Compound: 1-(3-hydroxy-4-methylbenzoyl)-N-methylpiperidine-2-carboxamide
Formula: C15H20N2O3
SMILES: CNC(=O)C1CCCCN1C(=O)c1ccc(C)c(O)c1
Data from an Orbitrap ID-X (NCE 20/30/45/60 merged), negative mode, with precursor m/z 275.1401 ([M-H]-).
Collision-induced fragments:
dominant [> 30 %]	275.1392 [C15H19N2O3-]
intermediate [5–30 %]	41.9980 [CNO-], 107.0495 [C7H7O-], 132.0444 [C8H6NO-], 164.0708 [C9H10NO2-], 167.0816 [C8H11N2O2-], 216.1026 [C13H14NO2-], 218.1168 [C13H16NO2-], 244.0969 [C14H14NO3-]
